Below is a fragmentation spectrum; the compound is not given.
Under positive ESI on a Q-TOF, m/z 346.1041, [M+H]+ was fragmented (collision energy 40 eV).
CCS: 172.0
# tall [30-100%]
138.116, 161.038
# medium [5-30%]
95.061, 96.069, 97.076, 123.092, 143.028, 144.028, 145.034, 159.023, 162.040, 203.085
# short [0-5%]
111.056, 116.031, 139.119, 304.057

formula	C14H17F2N3O3S
smiles	Cc1c(S(=O)(=O)Nc2c(O)cc(F)cc2F)c(C)nn1C(C)C
